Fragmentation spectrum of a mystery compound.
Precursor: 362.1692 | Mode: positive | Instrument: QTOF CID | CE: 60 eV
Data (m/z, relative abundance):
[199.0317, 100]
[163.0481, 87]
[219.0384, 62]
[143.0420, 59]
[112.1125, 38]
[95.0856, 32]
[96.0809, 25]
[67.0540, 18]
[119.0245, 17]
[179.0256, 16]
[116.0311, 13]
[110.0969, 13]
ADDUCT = [M+H]+
NEUTRAL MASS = 361.1613
PRECURSOR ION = C16H23F3N3O3+
FRAGMENTS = 219.0384 C8H6F3N2O2+, 199.0317 C8H5F2N2O2+, 163.0481 C6H6F3N2+, 143.0420 C6H5F2N2+, 112.1125 C7H14N+
FORMULA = C16H22F3N3O3
RDBE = 6
GROUPS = methoxy; urea; pyridine; piperidine; trifluoromethyl
SMILES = COCC1(C)CCN(C(=O)Nc2cccn(CC(F)(F)F)c2=O)CC1
NAME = 4-(methoxymethyl)-4-methyl-N-[2-oxo-1-(2,2,2-trifluoroethyl)-1,2-dihydropyridin-3-yl]piperidine-1-carboxamide
